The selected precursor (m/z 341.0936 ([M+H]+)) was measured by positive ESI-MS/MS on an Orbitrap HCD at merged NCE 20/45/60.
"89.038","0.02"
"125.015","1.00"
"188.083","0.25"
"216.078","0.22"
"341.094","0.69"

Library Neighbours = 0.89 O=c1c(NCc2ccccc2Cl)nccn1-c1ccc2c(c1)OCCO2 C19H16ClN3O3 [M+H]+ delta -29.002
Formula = C20H17ClO3
Fragments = 216.078 C13H12O3+; 188.083 C12H12O2+; 125.015 C7H6Cl+
Smiles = O=c1oc2cc(OCc3ccccc3Cl)ccc2c2c1CCCC2
